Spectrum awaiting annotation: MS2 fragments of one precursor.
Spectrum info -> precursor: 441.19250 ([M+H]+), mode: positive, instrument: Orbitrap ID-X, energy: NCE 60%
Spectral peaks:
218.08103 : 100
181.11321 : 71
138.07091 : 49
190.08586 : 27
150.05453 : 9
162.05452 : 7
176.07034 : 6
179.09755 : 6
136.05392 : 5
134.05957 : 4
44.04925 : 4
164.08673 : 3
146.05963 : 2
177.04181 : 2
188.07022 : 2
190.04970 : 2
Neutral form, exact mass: 440.1860. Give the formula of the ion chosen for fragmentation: C23H26FN4O4+. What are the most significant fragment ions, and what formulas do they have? 218.08103 C12H12NO3+, 190.08586 C11H12NO2+, 181.11321 C10H14FN2+, 179.09755 C10H12FN2+, 176.07034 C10H10NO2+, 162.05452 C9H8NO2+, 150.05453 C8H8NO2+, 138.07091 C8H9FN+. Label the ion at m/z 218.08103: C12H12NO3+. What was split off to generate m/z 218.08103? C11H14FN3O. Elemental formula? C23H25FN4O4. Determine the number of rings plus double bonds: 13. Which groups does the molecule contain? lactam; aniline nitrogen; urea; benzene ring; piperazine; aryl fluoride. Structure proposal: O=C(NC1CC(=O)N(c2ccc3c(c2)OCCO3)C1)N1CCN(c2ccc(F)cc2)CC1.
